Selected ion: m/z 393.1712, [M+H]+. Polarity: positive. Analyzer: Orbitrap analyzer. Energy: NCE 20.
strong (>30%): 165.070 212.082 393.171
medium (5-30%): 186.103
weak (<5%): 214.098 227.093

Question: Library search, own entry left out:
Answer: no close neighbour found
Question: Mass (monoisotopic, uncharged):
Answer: 392.1637
Question: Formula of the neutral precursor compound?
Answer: C25H20N4O
Question: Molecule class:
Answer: Benzenoids / Fluorenes
Question: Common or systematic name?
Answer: TrkA-IN-1
Question: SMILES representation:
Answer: Cc1ncc(NC(=O)NC2c3ccccc3-c3ccccc32)c(-c2ccccc2)n1
